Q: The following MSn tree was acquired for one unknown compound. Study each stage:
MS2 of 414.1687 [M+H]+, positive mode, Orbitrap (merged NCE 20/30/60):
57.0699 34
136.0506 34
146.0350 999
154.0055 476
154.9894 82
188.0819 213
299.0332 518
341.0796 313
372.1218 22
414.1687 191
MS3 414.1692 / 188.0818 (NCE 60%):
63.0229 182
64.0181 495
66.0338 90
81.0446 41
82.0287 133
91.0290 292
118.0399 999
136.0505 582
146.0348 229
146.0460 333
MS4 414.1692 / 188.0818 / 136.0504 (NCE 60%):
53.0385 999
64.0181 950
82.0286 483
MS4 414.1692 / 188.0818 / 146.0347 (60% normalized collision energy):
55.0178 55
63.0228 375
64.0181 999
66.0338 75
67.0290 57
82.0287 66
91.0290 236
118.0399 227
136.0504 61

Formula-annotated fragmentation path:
C21H25ClN5O2+, minus C11H15ClN2O gives C10H10N3O+, minus C4H4 gives C6H6N3O+
C21H25ClN5O2+, minus C11H15ClN2O gives C10H10N3O+, minus C3H6 gives C7H4N3O+
{"formula": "C21H24ClN5O2", "smiles": "CC(C)CNC(=O)c1ccc(NC(=O)c2cnc3c(cnn3C(C)C)c2)cc1Cl"}
